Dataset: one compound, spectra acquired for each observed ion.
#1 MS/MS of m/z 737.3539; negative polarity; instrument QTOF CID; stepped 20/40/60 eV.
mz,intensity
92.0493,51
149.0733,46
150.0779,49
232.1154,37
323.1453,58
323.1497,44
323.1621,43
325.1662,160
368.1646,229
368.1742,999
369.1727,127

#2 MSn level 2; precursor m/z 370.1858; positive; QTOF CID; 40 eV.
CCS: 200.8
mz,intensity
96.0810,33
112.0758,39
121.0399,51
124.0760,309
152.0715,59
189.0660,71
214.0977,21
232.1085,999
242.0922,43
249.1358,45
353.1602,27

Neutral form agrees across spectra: 369.1806 from 737.3539 as [2M-H]-; 369.1785 from 370.1858 as [M+H]+.
{"formula": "C19H23N5O3", "fragments": "from the [M+H]+ precursor, 232.1085 C12H14N3O2+; 189.0660 C10H9N2O2+; 152.0715 C8H10NO2+; 124.0760 C7H10NO+; 121.0399 C6H5N2O+", "smiles": "NC(=O)c1cc(NC(=O)C2CCCN(CC(=O)Nc3ccccc3)C2)c[nH]1", "name": "N-(5-carbamoyl-1H-pyrrol-3-yl)-1-[(phenylcarbamoyl)methyl]piperidine-3-carboxamide"}
